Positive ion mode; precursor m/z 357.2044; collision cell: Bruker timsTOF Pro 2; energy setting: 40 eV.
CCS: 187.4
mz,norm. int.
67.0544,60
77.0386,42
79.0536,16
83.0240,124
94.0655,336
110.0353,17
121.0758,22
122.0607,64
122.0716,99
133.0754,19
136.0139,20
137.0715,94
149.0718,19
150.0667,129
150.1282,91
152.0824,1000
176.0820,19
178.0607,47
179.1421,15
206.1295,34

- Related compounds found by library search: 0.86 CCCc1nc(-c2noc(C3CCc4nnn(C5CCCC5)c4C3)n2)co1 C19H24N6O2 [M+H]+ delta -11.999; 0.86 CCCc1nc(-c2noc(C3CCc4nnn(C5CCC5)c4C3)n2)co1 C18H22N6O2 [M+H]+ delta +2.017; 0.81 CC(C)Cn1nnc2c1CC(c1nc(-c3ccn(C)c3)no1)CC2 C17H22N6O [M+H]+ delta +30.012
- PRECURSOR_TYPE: [M+H]+
- Formula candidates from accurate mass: C18H24N6O2 (+2.9 ppm), C17H34ClFO2S (+5.4 ppm), C15H28N6O2S (-6.5 ppm), C17H31F3O2S (-7.2 ppm); 48 CHNOPSFCl formulas within 10 ppm
- Formula: C18H24N6O2
- Main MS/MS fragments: 206.1295 C11H16N3O+; 178.0607 C8H8N3O2+; 152.0824 C7H10N3O+; 150.0667 C7H8N3O+; 122.0716 C6H8N3+; 94.0655 C6H8N+; 83.0240 C3H3N2O+
- Which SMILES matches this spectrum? CCCc1nc(-c2noc(C3CCc4nnn(CC(C)C)c4C3)n2)co1
